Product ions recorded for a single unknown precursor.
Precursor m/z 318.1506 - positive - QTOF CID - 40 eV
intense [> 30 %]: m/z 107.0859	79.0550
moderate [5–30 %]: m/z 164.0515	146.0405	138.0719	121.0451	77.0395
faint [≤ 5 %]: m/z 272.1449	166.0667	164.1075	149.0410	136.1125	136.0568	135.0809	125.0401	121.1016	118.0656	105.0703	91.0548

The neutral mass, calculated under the [M+H]+ assumption, is 318.1506 - 1.0073 = 317.1433 Da.
Elemental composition C18H20FNO3 (+1.9 ppm, RDBE 9), picked from 37 formulas within 10 ppm.
Here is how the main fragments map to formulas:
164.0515 C9H7FNO+, loss of C9H14O2
146.0405 C9H5FN+, loss of C9H16O3
138.0719 C8H9FN+, loss of C10H12O3
135.0809 C9H11O+, loss of C9H10FNO2
121.0451 C8H6F+, loss of C10H15NO3
107.0859 C8H11+, loss of C10H10FNO3
Structural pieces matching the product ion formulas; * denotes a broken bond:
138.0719 *NCC(*)c1ccc(F)cc1
135.0809 *C(=O)C1CC2C=CC1CC2
121.0451 *CC(*)c1ccc(F)cc1
107.0859 *C1CC2C=CC1CC2
Pretty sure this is O=C(O)C(CNC(=O)C1CC2C=CC1CC2)c1ccc(F)cc1 - formula checks out as C18H20FNO3.
